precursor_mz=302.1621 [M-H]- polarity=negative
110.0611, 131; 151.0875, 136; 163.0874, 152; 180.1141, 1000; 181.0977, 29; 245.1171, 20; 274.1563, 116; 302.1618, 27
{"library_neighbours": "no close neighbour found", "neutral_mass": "303.1695", "candidate_formulas": "C15H21N5O2 (-0.5 ppm), C7H23ClFN9O (-1.4 ppm), C12H25ClF3N3 (+1.5 ppm), C12H22FN5O3 (-4.3 ppm), C15H26FNO2S (+8.4 ppm); 14 CHNOPSFCl formulas within 10 ppm", "formula": "C15H21N5O2", "precursor_ion": "C15H20N5O2-", "fragments": "274.1563 C15H20N3O2-, 180.1141 C9H14N3O-, 163.0874 C9H11N2O-, 151.0875 C8H11N2O-, 110.0611 C6H8NO-", "smiles": "CCc1n[nH]c(=O)c(CNC(=O)C2CCC3(C2)N=N3)c1CC", "instrument": "Bruker timsTOF Pro 2", "collision_energy": "stepped 20/40/60 eV", "ccs": "179.4"}
